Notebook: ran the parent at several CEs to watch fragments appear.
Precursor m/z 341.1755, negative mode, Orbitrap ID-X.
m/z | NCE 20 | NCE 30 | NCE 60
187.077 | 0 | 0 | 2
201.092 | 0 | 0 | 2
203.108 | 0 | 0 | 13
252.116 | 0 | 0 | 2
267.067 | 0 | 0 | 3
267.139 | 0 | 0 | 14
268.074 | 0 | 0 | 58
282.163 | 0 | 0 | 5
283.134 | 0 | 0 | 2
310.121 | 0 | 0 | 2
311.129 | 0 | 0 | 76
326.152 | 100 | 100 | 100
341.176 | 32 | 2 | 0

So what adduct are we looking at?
[M-H]-
For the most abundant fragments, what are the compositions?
326.152 C20H22O4-; 311.129 C19H19O4-; 268.074 C16H12O4-; 267.139 C18H19O2-; 203.108 C13H15O2-
From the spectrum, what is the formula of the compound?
C21H26O4
What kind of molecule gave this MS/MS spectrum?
Lipids and lipid-like molecules / Steroids and steroid derivatives
Tentative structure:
COc1c(C(C)C)cc(O)c2c1CCC1C3=C(CCC21C)C(=O)OC3
So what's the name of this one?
Neotriptophenolide
Which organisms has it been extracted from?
Tripterygium wilfordii, Tripterygium hypoglaucum
